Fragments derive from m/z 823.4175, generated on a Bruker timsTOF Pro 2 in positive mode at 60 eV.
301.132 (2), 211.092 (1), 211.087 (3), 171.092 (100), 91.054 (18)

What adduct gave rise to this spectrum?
[2M+H]+
What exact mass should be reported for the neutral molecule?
411.2059
What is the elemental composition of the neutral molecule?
C25H25N5O
What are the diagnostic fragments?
91.054 = benzyl/tropylium
functional_groups:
amide, benzene ring, pyrazole
Molecular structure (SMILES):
c1(C2CC2)cc(C(=O)N(C)Cc2cnn(Cc3ccccc3)c2)n(-c2ccccc2)n1
Name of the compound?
N-[(1-benzyl-1H-pyrazol-4-yl)methyl]-3-cyclopropyl-N-methyl-1-phenyl-1H-pyrazole-5-carboxamide
